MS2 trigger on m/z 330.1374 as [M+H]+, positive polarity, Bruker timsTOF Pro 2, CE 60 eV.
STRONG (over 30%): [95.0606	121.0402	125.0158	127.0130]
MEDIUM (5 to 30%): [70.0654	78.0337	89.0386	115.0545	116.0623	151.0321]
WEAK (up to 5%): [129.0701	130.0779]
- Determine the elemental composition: C18H20ClN3O
- Proposed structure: C1CCCCN(C(=O)Nc2ccncc2)C1c1ccc(Cl)cc1
